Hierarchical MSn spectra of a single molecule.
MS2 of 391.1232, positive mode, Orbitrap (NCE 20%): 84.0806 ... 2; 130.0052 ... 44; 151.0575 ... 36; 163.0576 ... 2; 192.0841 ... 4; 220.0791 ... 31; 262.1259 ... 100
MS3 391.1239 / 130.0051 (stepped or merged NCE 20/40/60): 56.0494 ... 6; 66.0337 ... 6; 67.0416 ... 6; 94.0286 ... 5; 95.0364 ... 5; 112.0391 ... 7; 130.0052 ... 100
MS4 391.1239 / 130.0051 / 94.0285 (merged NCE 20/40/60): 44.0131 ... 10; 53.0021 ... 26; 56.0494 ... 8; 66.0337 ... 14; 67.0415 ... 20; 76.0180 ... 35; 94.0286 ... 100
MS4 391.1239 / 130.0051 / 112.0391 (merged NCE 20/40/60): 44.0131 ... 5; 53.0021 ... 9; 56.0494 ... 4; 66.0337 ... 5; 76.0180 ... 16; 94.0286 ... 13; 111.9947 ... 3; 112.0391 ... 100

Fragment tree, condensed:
C20H24ClN2O2S+, minus C15H19NOS gives C5H5ClNO+, minus ClH gives C5H4NO+
Which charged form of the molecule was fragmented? [M+H]+. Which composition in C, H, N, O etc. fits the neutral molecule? C20H23ClN2O2S. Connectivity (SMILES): O=C(N1CCC(Oc2ccncc2Cl)CC1)C1(c2cccs2)CCCC1.
